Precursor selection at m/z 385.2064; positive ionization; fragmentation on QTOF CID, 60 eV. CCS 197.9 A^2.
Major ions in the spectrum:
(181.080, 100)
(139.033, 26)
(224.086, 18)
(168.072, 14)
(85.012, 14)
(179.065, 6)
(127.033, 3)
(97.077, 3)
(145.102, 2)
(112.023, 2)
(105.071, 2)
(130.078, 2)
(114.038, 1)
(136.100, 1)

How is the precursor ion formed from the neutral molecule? [M+H]+. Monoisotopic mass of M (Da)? 384.1984. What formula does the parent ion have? C21H29N4OS+. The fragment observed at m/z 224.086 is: C10H14N3OS+. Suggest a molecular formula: C21H28N4OS. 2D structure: Cc1ccc(CC2CN(C(=O)NCCc3csc(N4CCCC4)n3)C2)cc1.
